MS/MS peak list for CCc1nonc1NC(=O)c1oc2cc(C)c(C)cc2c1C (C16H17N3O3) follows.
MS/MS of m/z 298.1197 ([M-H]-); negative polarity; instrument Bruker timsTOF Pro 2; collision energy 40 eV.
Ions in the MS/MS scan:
131.0867 ... 2% / 159.0826 ... 15% / 171.0811 ... 46% / 183.0123 ... 3% / 197.0260 ... 3% / 227.0319 ... 3% / 227.0828 ... 100%
CCS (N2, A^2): 177.1
